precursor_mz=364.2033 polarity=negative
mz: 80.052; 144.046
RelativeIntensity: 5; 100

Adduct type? [M-H]-. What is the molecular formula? C22H27N3O2. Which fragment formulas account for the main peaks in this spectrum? 144.046 C9H6NO-, 80.052 C5H6N-. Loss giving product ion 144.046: C13H20N2O. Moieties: amide; methoxy; benzene ring; indole. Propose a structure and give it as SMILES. COc1ccc2[nH]cc(CC(=O)N3CCCCCC3c3cccn3C)c2c1. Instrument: Bruker timsTOF Pro 2. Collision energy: 60 eV. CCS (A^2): 187.2.
